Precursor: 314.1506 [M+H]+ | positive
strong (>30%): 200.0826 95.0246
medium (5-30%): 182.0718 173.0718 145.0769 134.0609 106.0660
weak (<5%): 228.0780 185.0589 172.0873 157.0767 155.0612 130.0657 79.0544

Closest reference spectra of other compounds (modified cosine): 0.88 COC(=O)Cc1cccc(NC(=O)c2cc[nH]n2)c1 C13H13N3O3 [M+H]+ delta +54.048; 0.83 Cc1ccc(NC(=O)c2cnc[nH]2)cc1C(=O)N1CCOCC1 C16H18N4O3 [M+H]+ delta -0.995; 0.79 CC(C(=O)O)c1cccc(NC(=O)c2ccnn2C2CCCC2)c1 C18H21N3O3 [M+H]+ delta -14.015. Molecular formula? C17H19N3O3. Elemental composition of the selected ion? C17H20N3O3+. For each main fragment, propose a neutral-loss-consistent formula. 200.0826 C11H10N3O+, 182.0718 C11H8N3+, 145.0769 C9H9N2+, 106.0660 C7H8N+, 95.0246 C4H3N2O+. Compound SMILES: c1cnn(CC2CCC2)c1C(=O)Nc1cccc(CC(=O)O)c1. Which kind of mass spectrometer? Bruker timsTOF Pro 2. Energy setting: 40 eV. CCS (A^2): 170.5.
